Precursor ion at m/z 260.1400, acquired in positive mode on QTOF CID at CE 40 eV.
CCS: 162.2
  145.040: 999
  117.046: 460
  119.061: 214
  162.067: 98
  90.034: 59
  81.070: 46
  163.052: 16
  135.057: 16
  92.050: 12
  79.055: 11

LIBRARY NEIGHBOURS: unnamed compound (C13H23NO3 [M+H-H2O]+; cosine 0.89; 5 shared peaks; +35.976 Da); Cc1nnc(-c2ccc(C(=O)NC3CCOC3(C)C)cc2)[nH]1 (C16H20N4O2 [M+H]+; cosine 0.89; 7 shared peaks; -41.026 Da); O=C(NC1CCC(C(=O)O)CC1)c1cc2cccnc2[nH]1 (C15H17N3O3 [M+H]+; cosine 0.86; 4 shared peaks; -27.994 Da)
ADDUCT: [M+H]+
FORMULA: C14H17N3O2
FRAGMENTS: 145.040 C8H5N2O+; 119.061 C7H7N2+; 117.046 C7H5N2+
RDBE: 8
SMILES: c1cc2[nH]cnc2cc1C(=O)NC1CCCC(O)C1
